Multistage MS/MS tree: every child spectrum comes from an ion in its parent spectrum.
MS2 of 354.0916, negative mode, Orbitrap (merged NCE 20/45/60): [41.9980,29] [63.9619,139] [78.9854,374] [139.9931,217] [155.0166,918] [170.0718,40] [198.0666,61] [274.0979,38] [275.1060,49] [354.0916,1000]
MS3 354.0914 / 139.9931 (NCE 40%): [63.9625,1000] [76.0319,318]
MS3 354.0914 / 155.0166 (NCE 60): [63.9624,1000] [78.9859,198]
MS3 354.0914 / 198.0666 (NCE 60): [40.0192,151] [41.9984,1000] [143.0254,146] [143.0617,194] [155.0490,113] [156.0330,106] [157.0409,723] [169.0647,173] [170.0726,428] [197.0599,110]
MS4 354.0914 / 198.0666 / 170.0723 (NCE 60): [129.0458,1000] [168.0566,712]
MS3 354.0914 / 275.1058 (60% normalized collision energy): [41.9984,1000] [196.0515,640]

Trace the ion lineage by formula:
C18H16N3O3S-, minus C11H9N3O gives C7H7O2S-
C18H16N3O3S-, minus C7H8O2S gives C11H8N3O-, minus CO gives C10H8N3-
C18H16N3O3S-, minus CH3O2S gives C17H13N3O-
ADDUCT	[M-H]-
FORMULA	C18H17N3O3S
SMILES	c1ccc(NC(=O)c2ccc(S(C)(=O)=O)cc2)cc1-c1nccn1C
